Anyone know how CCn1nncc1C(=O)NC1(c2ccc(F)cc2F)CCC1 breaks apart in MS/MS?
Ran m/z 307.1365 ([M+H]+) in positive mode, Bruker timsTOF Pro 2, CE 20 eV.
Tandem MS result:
strong (>30%): 141.0776 [C5H9N4O+] 307.1373 [C15H17F2N4O+]
medium (5-30%): 85.0404 113.0463 [C3H5N4O+] 167.0675 [C10H9F2+]
weak (<5%): 68.0141 279.1059 [C13H13F2N4O+]
